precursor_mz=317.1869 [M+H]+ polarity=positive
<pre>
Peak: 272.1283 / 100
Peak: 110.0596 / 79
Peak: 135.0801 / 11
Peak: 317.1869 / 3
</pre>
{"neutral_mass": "316.1787", "formula": "C18H24N2O3", "fragments": "272.1283 C16H18NO3+, 135.0801 C9H11O+, 110.0596 C6H8NO+", "smiles": "CCOc1ccc(CC(=O)NCC(c2ccco2)N(C)C)cc1", "instrument": "Orbitrap ID-X", "collision_energy": "NCE 20%"}
